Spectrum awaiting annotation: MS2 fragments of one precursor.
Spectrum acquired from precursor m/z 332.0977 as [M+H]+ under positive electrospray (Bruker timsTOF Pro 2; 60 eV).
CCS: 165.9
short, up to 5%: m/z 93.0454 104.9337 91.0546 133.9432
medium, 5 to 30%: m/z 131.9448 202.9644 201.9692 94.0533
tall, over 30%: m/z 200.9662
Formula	C13H22BrN3O2
Smiles	Cc1c(Br)c(C(=O)NC(C)(C)C(C)(C)CO)nn1C
